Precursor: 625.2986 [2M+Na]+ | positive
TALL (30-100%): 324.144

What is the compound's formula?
C15H19N5O2
Formula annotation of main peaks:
324.144 C15H19N5NaO2+
MS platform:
Bruker timsTOF Pro 2
CE:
40 eV
Collision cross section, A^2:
249.4
